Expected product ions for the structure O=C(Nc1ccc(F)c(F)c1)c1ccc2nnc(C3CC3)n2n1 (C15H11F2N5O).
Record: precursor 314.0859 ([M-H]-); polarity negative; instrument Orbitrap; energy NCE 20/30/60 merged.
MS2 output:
big peaks: 159.0666 [C8H7N4-]. mid-size peaks: 64.0187, 132.0560, 314.0851 [C15H10F2N5O-]. small peaks: 78.0218.
